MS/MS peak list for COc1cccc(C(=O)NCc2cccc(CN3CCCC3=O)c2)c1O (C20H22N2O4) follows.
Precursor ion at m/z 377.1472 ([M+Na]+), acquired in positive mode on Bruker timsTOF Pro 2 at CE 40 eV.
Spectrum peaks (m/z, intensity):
++, 5-30% | 95.0601	121.0759	135.0924 [C8H11N2+]	139.0871	147.0911 [C9H11N2+]	173.0213 [C8H6NaO3+]
+++, >30% | 227.1157 [C12H16N2NaO+]
